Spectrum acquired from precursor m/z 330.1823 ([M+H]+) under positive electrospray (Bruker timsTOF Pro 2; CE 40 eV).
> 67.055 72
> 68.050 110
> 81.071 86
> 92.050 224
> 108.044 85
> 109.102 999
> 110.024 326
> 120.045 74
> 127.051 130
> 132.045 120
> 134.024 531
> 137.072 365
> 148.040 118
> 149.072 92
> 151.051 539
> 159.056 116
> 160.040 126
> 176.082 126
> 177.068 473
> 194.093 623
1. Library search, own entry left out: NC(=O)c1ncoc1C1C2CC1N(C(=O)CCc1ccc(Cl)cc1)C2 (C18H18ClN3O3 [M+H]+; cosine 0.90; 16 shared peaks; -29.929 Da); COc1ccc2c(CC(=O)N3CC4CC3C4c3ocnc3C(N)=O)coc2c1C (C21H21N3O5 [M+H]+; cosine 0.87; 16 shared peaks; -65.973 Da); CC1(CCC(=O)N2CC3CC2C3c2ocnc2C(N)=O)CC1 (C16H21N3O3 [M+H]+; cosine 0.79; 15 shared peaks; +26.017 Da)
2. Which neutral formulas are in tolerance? C18H23N3O3 (+3.3 ppm), C12H25F2N3O5 (-3.7 ppm), C15H27ClF3NO (+5.2 ppm), C13H29FNO5P (-5.2 ppm); 35 CHNOPSFCl formulas within 10 ppm
3. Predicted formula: C18H23N3O3
4. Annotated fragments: 194.093 C9H12N3O2+, 151.051 C7H7N2O2+, 109.102 C8H13+
5. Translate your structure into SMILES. NC(=O)c1ncoc1C1C2CC1N(C(=O)C1CCC3(CC1)CC3)C2
6. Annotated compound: 5-(2-{spiro[2.5]octane-6-carbonyl}-2-azabicyclo[2.1.1]hexan-5-yl)-1,3-oxazole-4-carboxamide
